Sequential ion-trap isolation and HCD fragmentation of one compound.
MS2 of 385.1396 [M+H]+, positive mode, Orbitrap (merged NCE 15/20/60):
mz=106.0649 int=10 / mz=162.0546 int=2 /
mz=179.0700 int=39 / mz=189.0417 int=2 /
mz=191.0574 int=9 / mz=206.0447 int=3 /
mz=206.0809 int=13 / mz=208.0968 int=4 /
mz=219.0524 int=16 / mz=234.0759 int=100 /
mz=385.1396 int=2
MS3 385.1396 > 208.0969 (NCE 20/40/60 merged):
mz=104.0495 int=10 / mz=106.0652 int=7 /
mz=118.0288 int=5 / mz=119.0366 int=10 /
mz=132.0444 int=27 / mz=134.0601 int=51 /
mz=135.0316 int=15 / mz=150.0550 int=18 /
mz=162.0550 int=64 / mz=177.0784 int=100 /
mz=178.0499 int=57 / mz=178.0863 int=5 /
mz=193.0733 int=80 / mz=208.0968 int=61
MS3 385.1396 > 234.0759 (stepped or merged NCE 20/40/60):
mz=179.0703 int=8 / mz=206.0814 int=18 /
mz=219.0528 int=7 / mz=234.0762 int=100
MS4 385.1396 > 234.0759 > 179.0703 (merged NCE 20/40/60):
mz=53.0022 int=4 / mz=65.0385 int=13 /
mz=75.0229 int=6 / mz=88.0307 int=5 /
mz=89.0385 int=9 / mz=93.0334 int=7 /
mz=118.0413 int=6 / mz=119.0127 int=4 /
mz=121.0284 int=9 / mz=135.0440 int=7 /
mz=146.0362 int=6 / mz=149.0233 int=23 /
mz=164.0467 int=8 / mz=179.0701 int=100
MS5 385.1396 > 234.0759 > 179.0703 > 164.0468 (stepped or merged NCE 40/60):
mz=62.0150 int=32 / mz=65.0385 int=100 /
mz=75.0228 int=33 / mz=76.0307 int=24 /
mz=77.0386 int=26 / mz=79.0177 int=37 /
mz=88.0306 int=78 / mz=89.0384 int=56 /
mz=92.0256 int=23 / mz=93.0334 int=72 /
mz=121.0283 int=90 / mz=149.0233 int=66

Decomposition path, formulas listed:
C20H21N2O6+ -(C9H7NO3)-> C11H14NO3+
C20H21N2O6+ -(C8H9NO2)-> C12H12NO4+ -(C2HNO)-> C10H11O3+ -(CH3)-> C9H8O3+
Q: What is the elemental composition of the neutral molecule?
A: C20H20N2O6
Q: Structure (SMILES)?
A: COc1cc2cc(C(=O)NC(C(=O)O)c3ccccc3)[nH]c2c(OC)c1OC
